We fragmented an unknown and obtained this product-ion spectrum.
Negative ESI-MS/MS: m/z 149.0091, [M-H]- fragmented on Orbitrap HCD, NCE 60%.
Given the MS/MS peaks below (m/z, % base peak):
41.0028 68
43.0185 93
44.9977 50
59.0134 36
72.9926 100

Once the [M-H]- adduct is accounted for, M = 149.0091 + 1.0073 = 150.0164 Da.
Only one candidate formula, C4H6O6, falls inside +/-5 ppm (-0.4 ppm; RDBE 2).
Interpreting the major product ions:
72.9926 C2HO3-, loss of C2H4O3
59.0134 C2H3O2-, loss of C2H2O4; acetate or sugar cross-ring ion
44.9977 CHO2-, loss of C3H4O4
43.0185 C2H3O-, loss of C2H2O5
41.0028 C2HO-, loss of C2H4O5
NP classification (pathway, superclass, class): Fatty acids; Fatty Acids and Conjugates
These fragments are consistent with Tartaric acid, C4H6O6 (O=C(O)C(O)C(O)C(=O)O).
